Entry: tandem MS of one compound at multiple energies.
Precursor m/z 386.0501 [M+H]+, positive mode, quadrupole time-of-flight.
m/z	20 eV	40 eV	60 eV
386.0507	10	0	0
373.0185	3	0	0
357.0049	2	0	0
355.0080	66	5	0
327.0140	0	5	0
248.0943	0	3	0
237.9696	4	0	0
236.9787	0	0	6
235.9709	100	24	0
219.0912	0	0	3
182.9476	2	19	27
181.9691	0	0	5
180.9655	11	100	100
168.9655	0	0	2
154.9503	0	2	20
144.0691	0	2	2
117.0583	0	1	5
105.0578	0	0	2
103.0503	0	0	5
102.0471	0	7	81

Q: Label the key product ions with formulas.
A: 355.0080 C17H12BrN2O2+; 235.9709 C10H7BrNO+; 154.9503 C6H4Br+
Q: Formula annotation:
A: C18H16BrN3O2
Q: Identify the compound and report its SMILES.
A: CNC(=O)c1cccc(NCc2ncc(-c3cccc(Br)c3)o2)c1
Q: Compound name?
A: 3-({[5-(3-bromophenyl)-1,3-oxazol-2-yl]methyl}amino)-N-methylbenzamide
